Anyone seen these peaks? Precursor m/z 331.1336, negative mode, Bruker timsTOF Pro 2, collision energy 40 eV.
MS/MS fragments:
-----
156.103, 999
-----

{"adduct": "[M-H]-", "formula": "C14H24N2O5S", "precursor_ion": "C14H23N2O5S-", "groups": "carboxylic acid; sulfone; urea; piperidine", "smiles": "C1(N(C)C(=O)N2CCC(CCC(=O)O)CC2)CCS(=O)(=O)C1", "name": "3-{1-[(1,1-dioxo-1lambda6-thiolan-3-yl)(methyl)carbamoyl]piperidin-4-yl}propanoic acid"}
